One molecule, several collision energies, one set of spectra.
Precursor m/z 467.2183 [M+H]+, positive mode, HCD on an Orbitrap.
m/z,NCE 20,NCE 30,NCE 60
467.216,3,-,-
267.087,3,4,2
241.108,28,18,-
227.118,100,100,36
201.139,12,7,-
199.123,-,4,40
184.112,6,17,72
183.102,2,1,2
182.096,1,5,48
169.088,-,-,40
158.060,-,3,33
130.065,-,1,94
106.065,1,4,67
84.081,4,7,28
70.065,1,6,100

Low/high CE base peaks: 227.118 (C14H15N2O+) / 70.065 (C4H8N+).
Formula: C27H26N6O2
Smiles: O=C(Nc1cccc(Cn2nc3ccccn3c2=O)c1)N1CCCC(c2cc3ccccc3[nH]2)C1
